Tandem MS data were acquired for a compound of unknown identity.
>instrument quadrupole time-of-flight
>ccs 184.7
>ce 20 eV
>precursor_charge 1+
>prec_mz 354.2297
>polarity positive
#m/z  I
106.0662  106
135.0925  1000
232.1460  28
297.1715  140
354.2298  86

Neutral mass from [M+H]+: 354.2297 - 1.0073 = 353.2224 Da.
Even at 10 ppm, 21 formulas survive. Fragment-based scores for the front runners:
C17H28FN5O2 -0.8 ppm, 89%
C18H32N3O2P -2.2 ppm, 100%
C20H27N5O +2.4 ppm, 100%
C19H32ClN3O -2.7 ppm, 98%
Fragment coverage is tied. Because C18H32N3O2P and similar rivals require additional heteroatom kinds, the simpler C20H27N5O is chosen (+2.4 ppm; RDBE 10).
Fragment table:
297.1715 C17H21N4O+, loss of C3H7N
135.0925 C8H11N2+, loss of C12H17N3O
106.0662 C7H8N+, loss of C13H20N4O
Spectrum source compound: n1(C)cc(C2C(CNC(C)c3ccccn3)CCC(=O)N2C2CC2)cn1, C20H27N5O.
